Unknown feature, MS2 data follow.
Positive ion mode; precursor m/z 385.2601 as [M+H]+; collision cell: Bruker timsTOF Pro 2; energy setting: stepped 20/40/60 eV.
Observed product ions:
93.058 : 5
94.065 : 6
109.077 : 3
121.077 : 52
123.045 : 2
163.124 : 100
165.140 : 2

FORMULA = C22H32N4O2
SMILES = Cc1cc(C(=O)NC2CCN(Cc3ccc(N(C)C(C)C)nc3)CC2)c(C)o1
NAME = 2,5-dimethyl-N-[1-({6-[methyl(propan-2-yl)amino]pyridin-3-yl}methyl)piperidin-4-yl]furan-3-carboxamide
